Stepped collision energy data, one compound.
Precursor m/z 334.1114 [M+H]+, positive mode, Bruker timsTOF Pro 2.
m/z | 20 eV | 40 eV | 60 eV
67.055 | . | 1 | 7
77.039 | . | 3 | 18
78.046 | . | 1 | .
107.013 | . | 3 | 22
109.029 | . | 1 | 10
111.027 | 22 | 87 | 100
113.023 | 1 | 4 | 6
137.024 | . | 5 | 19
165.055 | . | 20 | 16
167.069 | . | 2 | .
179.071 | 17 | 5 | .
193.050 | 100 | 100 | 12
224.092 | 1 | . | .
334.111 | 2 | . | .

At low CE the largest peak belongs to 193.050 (C10H9O4+); by high CE, 111.027 (C6H7S+) is largest.
{"formula": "C17H19NO4S", "smiles": "c1c(C(=O)N(C)Cc2sccc2C)cc(OC)c2c1OCCO2"}
